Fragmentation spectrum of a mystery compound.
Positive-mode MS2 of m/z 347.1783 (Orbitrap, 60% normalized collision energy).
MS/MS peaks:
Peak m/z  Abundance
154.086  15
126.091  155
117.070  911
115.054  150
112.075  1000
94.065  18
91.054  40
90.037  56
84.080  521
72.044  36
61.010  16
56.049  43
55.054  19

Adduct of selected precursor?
[M+H]+
What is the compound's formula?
C19H26N2O2S
Functional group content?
amide; thioether; benzene ring; piperidine
Structure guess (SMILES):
c1ccccc1C1CCN(C(=O)C2CCN(C(C)=O)CC2)CCS1
